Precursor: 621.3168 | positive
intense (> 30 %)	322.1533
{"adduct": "[2M+Na]+", "formula": "C17H21N3O2", "instrument": "Bruker timsTOF Pro 2", "collision_energy": "40 eV", "ccs": "257.9"}
